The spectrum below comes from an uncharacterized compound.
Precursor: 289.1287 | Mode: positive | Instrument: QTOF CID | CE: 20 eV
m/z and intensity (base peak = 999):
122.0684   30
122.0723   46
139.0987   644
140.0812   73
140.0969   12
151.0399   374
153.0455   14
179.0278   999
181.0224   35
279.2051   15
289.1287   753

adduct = [M+H]+
neutral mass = 288.1222
precursor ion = C14H17N4O3+
formula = C14H16N4O3
smiles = O=C(NC1CCc2ncnn2C1)c1ccc(OC)cc1O
